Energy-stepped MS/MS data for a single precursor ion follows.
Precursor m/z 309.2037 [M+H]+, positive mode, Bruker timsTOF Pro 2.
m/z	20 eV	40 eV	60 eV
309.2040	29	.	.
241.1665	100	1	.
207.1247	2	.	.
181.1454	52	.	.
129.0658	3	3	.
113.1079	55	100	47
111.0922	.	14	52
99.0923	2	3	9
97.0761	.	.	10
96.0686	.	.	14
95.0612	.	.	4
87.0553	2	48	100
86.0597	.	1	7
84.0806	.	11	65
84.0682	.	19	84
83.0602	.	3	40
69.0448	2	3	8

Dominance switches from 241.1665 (C11H21N4O2+) to 87.0553 (C3H7N2O+) across the collision energy range.
Fragments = 241.1665 C11H21N4O2+; 181.1454 C9H17N4+; 113.1079 C6H13N2+; 111.0922 C6H11N2+; 97.0761 C5H9N2+; 96.0686 C5H8N2+; 87.0553 C3H7N2O+; 84.0806 C5H10N+
Formula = C14H24N6O2
Smiles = CCN1CCN(C(=O)NCCNC(C)=O)CC1c1ncc[nH]1
Name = N-(2-{[4-ethyl-3-(1H-imidazol-2-yl)piperazine-1-carbonyl]amino}ethyl)acetamide
